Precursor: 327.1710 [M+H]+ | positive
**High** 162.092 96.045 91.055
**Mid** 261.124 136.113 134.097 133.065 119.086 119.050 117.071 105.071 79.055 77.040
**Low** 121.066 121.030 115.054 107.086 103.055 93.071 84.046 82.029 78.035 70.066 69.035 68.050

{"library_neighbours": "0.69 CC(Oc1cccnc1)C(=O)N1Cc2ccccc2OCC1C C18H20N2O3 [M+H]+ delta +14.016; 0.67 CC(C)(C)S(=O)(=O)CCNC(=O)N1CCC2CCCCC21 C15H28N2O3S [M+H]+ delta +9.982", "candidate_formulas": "C19H22N2O3 (+2.1 ppm), C15H26F3O2P (+4.5 ppm), C14H22F4N2O2 (+6.1 ppm), C13H27ClN2O5 (+8.8 ppm); 39 CHNOPSFCl formulas within 10 ppm", "formula": "C19H22N2O3", "groups": "urea; benzene ring; pyrrolidine", "smiles": "c1cccc2c1OC(CNC(=O)N1CC3C4C=CC(C4)C3C1)CO2", "instrument": "Bruker timsTOF Pro 2", "collision_energy": "40 eV", "ccs": "175.9"}
